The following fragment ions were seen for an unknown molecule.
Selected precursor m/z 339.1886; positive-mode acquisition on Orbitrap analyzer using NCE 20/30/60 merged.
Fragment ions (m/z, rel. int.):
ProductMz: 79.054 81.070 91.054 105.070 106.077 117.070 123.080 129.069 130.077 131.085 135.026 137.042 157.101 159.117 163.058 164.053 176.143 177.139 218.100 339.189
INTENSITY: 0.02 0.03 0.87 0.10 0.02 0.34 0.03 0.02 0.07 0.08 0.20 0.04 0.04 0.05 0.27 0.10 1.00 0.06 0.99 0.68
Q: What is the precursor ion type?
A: [M+H]+
Q: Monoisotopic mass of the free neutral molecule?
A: 338.1817
Q: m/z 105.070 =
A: C8H9+
Q: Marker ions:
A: 91.054 = benzyl/tropylium
Q: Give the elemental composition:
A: C21H26N2S
Q: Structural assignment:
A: Cc1cc(C)cc(NC(=S)N2CCC(Cc3ccccc3)CC2)c1
Q: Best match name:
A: 4-benzyl-N-(3,5-dimethylphenyl)piperidine-1-carbothioamide
